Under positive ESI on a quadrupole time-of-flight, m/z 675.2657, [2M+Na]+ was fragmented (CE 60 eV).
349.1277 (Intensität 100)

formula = C17H18N4O3
fragments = 349.1277 C17H18N4NaO3+
